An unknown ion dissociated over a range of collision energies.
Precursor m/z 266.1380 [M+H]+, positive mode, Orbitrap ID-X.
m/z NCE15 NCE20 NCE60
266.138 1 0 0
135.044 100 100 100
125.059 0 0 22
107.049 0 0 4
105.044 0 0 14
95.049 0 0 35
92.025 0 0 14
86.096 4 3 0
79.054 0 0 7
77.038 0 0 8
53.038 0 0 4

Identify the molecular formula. C14H19NO4. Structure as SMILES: COc1ccc(C(=O)NC(CC(C)C)C(=O)O)cc1.
